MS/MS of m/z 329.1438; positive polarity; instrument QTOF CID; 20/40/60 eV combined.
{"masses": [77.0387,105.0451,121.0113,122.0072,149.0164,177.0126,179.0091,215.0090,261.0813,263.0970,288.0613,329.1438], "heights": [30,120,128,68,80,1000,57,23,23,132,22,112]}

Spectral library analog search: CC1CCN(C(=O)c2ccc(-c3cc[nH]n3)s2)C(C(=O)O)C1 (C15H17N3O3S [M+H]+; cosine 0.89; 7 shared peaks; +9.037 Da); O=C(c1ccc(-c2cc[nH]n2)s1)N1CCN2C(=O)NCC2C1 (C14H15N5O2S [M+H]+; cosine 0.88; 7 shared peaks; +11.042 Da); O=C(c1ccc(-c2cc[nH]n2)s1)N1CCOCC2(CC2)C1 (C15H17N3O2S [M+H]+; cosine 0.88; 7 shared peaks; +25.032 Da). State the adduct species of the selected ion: [M+H]+. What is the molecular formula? C17H20N4OS. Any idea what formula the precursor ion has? C17H21N4OS+. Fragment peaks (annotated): 263.0970 C12H15N4OS+, 177.0126 C8H5N2OS+, 149.0164 C7H5N2S+, 122.0072 C6H4NS+, 77.0387 C6H5+. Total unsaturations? 10. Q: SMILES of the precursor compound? C#CC(C)(C)N1CCN(C(=O)c2ccc(-c3cc[nH]n3)s2)CC1.
